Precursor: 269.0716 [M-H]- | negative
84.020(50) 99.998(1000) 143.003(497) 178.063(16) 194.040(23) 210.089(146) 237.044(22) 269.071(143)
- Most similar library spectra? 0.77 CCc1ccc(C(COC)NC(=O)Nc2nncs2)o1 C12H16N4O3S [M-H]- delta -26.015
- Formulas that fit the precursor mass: C11H20Cl2O3 (-0.3 ppm), C10H20ClO4P (+0.4 ppm), C10H14N4O3S (+0.8 ppm), C16H15O2P (-7.7 ppm), C10H14F4N2S (-9.3 ppm); 32 CHNOPSFCl formulas within 10 ppm
- Predicted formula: C10H14N4O3S
- What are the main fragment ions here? 143.003 C3H3N4OS-, 99.998 C2H2N3S-
- Identify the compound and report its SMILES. s1cnnc1NC(=O)NC1(CC(=O)OC)CCC1
- Name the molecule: methyl 2-(1-{[(1,3,4-thiadiazol-2-yl)carbamoyl]amino}cyclobutyl)acetate
- Instrument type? Bruker timsTOF Pro 2
- Energy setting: 20 eV
- Collision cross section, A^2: 224.0
